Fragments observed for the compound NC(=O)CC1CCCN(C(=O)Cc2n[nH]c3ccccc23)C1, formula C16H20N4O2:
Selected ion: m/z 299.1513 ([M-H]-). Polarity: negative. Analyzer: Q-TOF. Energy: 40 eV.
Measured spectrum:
157.0405 999 C9H5N2O-
101.0399 861
129.0454 643 C8H5N2-
131.0607 22 C8H7N2-
Ion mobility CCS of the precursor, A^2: 165.0
